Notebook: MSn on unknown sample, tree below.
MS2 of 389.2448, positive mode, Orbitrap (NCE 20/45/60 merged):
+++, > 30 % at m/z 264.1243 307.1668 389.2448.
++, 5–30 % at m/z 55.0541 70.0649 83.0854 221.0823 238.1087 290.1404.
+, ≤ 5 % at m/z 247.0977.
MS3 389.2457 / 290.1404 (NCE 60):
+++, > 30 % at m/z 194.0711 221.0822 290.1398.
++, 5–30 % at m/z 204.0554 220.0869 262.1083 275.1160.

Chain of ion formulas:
C23H29N6+, minus C6H13N gives C17H16N5+
Precursor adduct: [M+H]+
Based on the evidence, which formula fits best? C23H28N6
Best-matching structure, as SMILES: c1cc2c(N3CCNCC3)nc(-c3ccnc(NC4CCCCC4)c3)cc2cn1
